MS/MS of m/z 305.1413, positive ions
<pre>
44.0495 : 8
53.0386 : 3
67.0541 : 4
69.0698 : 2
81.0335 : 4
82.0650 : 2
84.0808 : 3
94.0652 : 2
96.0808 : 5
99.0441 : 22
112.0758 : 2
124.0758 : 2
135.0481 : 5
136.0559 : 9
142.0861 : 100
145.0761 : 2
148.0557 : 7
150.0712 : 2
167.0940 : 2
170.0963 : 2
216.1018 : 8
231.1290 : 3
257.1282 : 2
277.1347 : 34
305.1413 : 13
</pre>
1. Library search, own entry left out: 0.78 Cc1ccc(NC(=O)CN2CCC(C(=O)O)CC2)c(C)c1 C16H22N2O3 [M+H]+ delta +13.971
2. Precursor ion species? [M+H]+
3. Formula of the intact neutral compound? C15H17FN4O2
4. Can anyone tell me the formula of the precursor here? C15H18FN4O2+
5. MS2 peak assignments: 142.0861 C7H12NO2+; 99.0441 C5H7O2+; 96.0808 C6H10N+; 81.0335 C5H5O+; 44.0495 C2H6N+
6. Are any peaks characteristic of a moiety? 84.0808 = tetrahydropyridinium (piperidine type)
7. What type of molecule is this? Triazoles
8. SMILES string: C1(C(=O)O)CCN(Cc2cnnn2-c2ccccc2F)CC1
9. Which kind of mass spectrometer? Orbitrap ID-X
10. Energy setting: merged NCE 15/20/30/60
